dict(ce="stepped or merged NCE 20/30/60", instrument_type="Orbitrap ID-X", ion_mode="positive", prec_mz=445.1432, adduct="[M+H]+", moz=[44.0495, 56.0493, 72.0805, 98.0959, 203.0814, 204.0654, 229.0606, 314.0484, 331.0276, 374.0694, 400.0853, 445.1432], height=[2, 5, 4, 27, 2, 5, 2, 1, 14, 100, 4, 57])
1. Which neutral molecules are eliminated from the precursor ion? C2H7N (dimethylamine or ethylamine) to 400.0853
2. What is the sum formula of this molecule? C22H22ClFN4O3
3. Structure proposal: CCN1CCN(c2nc3cc(C(=O)OC)ccc3c(=O)n2-c2ccc(F)c(Cl)c2)CC1
4. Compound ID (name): methyl 3-(3-chloro-4-fluorophenyl)-2-(4-ethylpiperazin-1-yl)-4-oxo-3,4-dihydroquinazoline-7-carboxylate
